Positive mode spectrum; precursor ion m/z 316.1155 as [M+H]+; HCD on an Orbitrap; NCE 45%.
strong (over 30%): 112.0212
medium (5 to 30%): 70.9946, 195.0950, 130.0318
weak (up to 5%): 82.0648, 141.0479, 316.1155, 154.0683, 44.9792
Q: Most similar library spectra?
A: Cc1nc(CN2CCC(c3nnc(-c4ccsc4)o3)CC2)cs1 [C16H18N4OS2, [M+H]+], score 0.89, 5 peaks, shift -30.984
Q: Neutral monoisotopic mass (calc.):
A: 315.1075
Q: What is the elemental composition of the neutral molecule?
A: C13H21N3O2S2
Q: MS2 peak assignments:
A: 195.0950 C10H15N2S+, 130.0318 C5H8NOS+, 112.0212 C5H6NS+
Q: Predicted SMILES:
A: Cc1nc(CN2CCC(NS(=O)(=O)C3CC3)CC2)cs1
